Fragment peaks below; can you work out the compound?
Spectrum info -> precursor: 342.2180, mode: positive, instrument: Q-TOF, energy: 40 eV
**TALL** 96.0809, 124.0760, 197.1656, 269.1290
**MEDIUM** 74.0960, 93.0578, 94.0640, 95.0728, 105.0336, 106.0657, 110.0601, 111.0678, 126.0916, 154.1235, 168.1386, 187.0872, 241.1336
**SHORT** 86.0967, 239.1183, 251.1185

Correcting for [M+H]+, the parent compound comes out at 342.2180 - 1.0073 = 341.2107 Da.
Neutral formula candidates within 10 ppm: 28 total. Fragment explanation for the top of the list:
C20H27N3O2 +1.2 ppm, 98%
C17H28FN3O3 -2.2 ppm, 76%
C13H24FN9O +5.7 ppm, 81%
C17H31N3O2S -8.7 ppm, 76%
Record: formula C20H27N3O2; mass accuracy +1.2 ppm; RDBE 9; chosen by fragment support.
Annotated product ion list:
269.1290 C16H17N2O2+, loss of diethylamine (C4H11N)
197.1656 C11H21N2O+, loss of C9H7NO
168.1386 C10H18NO+, loss of C10H10N2O
124.0760 C7H10NO+, loss of C13H18N2O
96.0809 C6H10N+, loss of C14H18N2O2
For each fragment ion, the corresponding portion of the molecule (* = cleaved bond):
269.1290 *C(=O)C1CCN(Cc2cc(-c3ccccc3)on2)CC1
197.1656 *CN1CCC(C(=O)N(CC)CC)CC1
168.1386 *CCC(CC*)C(=O)N(CC)CC
124.0760 *CN1CCC(C(*)=O)CC1
Compound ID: N,N-diethyl-1-[(5-phenyl-1,2-oxazol-3-yl)methyl]piperidine-4-carboxamide; molecular formula C20H27N3O2; SMILES CCN(CC)C(=O)C1CCN(Cc2cc(-c3ccccc3)on2)CC1
